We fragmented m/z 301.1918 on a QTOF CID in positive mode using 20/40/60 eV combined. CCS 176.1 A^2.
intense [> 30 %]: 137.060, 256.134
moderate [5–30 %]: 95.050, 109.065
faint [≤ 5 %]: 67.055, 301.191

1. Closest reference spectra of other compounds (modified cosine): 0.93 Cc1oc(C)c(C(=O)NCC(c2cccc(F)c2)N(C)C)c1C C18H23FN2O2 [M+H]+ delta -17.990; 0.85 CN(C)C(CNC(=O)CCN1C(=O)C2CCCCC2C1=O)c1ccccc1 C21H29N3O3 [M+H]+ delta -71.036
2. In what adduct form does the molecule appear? [M+H]+
3. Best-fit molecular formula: C18H24N2O2
4. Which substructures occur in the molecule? amide, tertiary amine, benzene ring, furan
5. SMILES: Cc1oc(C)c(C(=O)NCC(c2ccccc2)N(C)C)c1C
